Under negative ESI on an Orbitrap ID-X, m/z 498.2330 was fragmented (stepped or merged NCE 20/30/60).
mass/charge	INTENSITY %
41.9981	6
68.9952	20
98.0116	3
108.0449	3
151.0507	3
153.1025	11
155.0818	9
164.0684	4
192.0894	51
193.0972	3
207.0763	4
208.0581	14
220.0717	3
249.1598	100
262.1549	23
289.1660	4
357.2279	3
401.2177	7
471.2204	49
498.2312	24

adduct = [M-H]-
candidate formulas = C23H32F3N5O4 (-0.7 ppm), C19H38ClN5O8 (-1.2 ppm), C27H38N3O2PS (-3.9 ppm); 94 CHNOPSFCl formulas within 5 ppm
formula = C23H32F3N5O4
precursor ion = C23H31F3N5O4-
fragments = 471.2204 C22H30F3N4O4-; 262.1549 C14H20N3O2-; 249.1598 C14H21N2O2-; 155.0818 C7H11N2O2-; 68.9952 CF3-
name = Nirmatrelvir
smiles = CC(C)(C)C(NC(=O)C(F)(F)F)C(=O)N1CC2C(C1C(=O)NC(C#N)CC1CCNC1=O)C2(C)C
